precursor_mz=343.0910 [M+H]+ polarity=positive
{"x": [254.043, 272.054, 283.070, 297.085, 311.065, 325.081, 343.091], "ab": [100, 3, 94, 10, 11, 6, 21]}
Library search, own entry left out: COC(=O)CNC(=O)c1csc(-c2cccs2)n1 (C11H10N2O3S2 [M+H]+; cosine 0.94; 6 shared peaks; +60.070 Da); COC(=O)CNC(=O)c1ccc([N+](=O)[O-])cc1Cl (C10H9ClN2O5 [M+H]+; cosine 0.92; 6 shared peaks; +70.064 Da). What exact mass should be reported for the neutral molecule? 342.0827. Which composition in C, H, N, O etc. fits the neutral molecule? C15H13F3N2O4. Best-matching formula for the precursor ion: C15H14F3N2O4+. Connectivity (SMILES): O=C(NCC(=O)OC)c1nc(-c2cccc(C(F)(F)F)c2)oc1C. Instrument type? Bruker timsTOF Pro 2. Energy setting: 20 eV. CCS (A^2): 178.3.
